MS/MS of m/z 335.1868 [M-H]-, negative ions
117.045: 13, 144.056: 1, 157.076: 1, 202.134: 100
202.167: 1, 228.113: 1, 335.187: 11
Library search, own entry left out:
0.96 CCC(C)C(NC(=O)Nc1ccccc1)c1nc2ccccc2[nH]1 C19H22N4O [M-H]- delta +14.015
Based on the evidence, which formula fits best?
C20H24N4O
Note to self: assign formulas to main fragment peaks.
202.134 C12H16N3-, 117.045 C7H5N2-
Groups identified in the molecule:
urea, benzene ring, imidazole
Q: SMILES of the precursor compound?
CCC(C)C(NC(=O)NCc1ccccc1)c1nc2ccccc2[nH]1
Which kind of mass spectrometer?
Orbitrap ID-X
Energy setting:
stepped or merged NCE 15/20/30/60
